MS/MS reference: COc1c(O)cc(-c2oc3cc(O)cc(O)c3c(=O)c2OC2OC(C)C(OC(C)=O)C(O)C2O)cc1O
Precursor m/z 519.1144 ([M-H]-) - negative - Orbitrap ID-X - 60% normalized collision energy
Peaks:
STRONG (over 30%)	287.0184	315.0129
MEDIUM (5 to 30%)	316.0206	271.0236	259.0234	243.0285
WEAK (up to 5%)	215.0345
